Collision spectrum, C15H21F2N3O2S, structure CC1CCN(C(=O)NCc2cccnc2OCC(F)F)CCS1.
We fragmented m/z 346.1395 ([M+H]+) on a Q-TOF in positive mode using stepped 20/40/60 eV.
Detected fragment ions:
87.0275 = 2 "C4H7S+"
88.0226 = 23 "C3H6NS+"
90.0382 = 20 "C3H8NS+"
92.0499 = 13 "C6H6N+"
116.0171 = 24
124.0561 = 2 "C7H7FN+"
132.0845 = 100 "C6H14NS+"
144.0620 = 3 "C7H8F2N+"
158.0633 = 10 "C7H12NOS+"
172.0573 = 23 "C8H8F2NO+"
215.0643 = 3
346.1411 = 8 "C15H22F2N3O2S+"
Collision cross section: 174.8
